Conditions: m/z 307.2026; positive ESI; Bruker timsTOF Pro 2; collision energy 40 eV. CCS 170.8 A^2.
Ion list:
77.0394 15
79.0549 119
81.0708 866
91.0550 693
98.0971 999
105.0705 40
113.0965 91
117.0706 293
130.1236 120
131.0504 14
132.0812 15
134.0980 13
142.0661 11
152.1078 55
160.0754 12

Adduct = [M+H]+
Formula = C17H26N2O3
Smiles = COC1CCCCC1NC(=O)NC(CO)Cc1ccccc1
Name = 1-(1-hydroxy-3-phenylpropan-2-yl)-3-(2-methoxycyclohexyl)urea
